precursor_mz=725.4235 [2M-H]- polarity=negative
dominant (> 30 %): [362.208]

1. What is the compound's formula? C19H29N3O4
2. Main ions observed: 362.208 C19H28N3O4-
3. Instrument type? Bruker timsTOF Pro 2
4. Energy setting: stepped 20/40/60 eV
5. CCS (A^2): 268.2
